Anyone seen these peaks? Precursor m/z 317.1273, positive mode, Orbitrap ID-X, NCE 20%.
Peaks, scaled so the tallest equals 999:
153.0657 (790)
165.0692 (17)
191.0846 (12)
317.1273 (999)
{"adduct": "[M+H]+", "formula": "C12H20N4O4S", "smiles": "Cc1cc(C(=O)NCCN2CCN(S(C)(=O)=O)CC2)no1"}
